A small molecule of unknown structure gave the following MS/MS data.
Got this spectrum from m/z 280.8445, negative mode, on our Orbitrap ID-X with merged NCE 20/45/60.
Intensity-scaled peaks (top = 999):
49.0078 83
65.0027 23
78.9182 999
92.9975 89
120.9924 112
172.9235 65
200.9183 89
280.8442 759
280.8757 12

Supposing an [M-H]- ion, M works out to 280.8445 + 1.0073 = 281.8518 Da.
Allowing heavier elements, C6H4Br2O3 fits at -3.3 ppm (RDBE 4).
With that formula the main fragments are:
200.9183 C6H2BrO3-, loss of hydrogen bromide (BrH)
172.9235 C5H2BrO2-, loss of CHBrO
120.9924 C6HO3-, loss of Br2H2
92.9975 C5HO2-, loss of CH2Br2O
78.9182 Br-, loss of C6H3BrO3; bromide
Fragment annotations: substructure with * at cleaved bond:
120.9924 *c1c(O)cc(O)c(*)c1O
Can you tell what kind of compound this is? Benzenoids > Phenols
Thus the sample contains 2,4-dibromobenzene-1,3,5-triol (C6H4Br2O3), drawn as c1c(O)c(Br)c(O)c(Br)c1O.
